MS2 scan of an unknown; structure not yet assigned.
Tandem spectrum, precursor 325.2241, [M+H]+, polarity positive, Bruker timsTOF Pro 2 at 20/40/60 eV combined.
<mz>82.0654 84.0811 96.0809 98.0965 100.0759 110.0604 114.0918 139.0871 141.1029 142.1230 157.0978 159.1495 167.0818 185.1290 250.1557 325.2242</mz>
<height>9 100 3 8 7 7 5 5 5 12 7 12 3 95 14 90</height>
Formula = C16H28N4O3
Smiles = Cc1noc(C(C)C)c1NC(=O)N1CCC(N(C)CCO)C1C
